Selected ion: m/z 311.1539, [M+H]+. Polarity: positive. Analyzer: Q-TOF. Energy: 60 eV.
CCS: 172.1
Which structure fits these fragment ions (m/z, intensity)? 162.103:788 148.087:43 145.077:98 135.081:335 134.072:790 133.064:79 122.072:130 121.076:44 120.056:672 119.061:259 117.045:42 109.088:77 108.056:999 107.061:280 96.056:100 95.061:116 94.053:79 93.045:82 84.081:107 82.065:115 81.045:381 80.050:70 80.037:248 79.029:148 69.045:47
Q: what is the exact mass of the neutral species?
310.1463
Precursor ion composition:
C14H23N4O2S+
Identify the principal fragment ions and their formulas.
162.103 C9H12N3+, 134.072 C7H8N3+, 108.056 C5H6N3+
m/z 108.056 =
C5H6N3+
Neutral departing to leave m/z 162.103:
C5H11NO2S
Indicative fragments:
84.081 = tetrahydropyridinium (piperidine type)
Determine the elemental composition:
C14H22N4O2S
RDBE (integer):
6
Which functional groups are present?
aniline nitrogen; sulfonamide; piperidine
SMILES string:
O=S(=O)(NC1CCCC1)C1CCCN(c2cnccn2)C1
Annotated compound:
N-cyclopentyl-1-(pyrazin-2-yl)piperidine-3-sulfonamide
